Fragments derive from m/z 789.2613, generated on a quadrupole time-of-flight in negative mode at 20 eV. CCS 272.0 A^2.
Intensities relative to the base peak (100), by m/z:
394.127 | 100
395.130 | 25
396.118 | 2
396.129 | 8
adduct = [2M-H]-
formula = C18H25N3O3S2
rdbe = 8
